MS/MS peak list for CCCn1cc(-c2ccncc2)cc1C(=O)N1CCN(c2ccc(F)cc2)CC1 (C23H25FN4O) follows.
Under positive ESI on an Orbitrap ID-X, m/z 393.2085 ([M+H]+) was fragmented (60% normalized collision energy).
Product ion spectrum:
171.055/100
213.102/38
393.208/32
185.107/9
143.060/8
187.123/8
158.084/7
157.076/6
254.129/3
144.068/3
